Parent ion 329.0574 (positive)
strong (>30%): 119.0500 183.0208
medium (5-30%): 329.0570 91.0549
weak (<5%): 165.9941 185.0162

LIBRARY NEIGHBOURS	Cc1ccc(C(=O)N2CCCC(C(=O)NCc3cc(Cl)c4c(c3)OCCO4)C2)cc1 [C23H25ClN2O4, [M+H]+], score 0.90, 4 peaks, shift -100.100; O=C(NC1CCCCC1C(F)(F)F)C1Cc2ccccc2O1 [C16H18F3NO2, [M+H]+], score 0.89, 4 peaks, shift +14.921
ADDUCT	[M+H]+
NEUTRAL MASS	328.0493
CANDIDATE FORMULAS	C10H14ClF5O4 (+0.1 ppm), C13H10F2N2O6 (-1.7 ppm), C14H11F3N2O2S (+2.4 ppm), C10H18FN2O3PS2 (+6.3 ppm), C11H13Cl2F3N4 (+9.7 ppm); 107 CHNOPSFCl formulas within 10 ppm
FORMULA	C14H11F3N2O2S
FRAGMENTS	183.0208 C5H6F3N2S+
SMILES	O=C(NCc1nc(C(F)(F)F)cs1)C1COc2ccccc21
INSTRUMENT	Bruker timsTOF Pro 2
COLLISION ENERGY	20 eV
CCS	168.1
